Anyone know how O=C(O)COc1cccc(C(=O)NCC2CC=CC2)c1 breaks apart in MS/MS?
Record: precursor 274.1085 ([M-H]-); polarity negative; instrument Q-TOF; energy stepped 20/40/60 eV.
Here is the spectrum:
large (>30%) at m/z 216.103 [C13H14NO2-].
medium (5-30%) at m/z 93.035 [C6H5O-]; 148.040 [C8H6NO2-]; 274.110 [C15H16NO4-].
small (<5%) at m/z 230.119 [C14H16NO2-].
Ion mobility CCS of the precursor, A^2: 165.8
